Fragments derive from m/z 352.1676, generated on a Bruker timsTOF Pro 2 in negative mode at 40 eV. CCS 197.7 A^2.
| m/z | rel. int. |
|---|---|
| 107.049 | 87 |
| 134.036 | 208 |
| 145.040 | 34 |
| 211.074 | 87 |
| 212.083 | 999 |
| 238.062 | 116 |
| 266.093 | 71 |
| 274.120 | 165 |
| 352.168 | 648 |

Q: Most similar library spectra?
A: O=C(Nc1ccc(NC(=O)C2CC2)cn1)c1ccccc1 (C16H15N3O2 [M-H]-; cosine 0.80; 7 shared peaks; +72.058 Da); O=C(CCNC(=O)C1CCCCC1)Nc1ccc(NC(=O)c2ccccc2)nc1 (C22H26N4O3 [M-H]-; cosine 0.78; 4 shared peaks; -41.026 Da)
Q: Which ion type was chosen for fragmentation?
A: [M-H]-
Q: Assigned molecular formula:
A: C20H23N3O3
Q: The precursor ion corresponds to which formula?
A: C20H22N3O3-
Q: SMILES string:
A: CC(C(=O)Nc1ccc(NC(=O)c2ccccc2)nc1)C1CCOCC1
